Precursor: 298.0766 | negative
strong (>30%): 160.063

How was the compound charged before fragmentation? [M-H]-. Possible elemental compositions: C14H13N5OS (-0.7 ppm), C11H14FN5O2S (-4.5 ppm), C12H20Cl2FNO2 (-5.5 ppm), C13H18ClN3OS (-6.8 ppm); 35 CHNOPSFCl formulas within 10 ppm. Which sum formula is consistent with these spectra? C14H13N5OS. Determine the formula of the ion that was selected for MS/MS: C14H12N5OS-. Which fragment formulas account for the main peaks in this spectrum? 160.063 C7H6N5-. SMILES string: O=C(CCc1ccsc1)Nc1nnc(-c2ccccn2)[nH]1. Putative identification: N-[5-(pyridin-2-yl)-4H-1,2,4-triazol-3-yl]-3-(thiophen-3-yl)propanamide. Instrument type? Bruker timsTOF Pro 2. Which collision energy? 40 eV. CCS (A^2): 168.4.
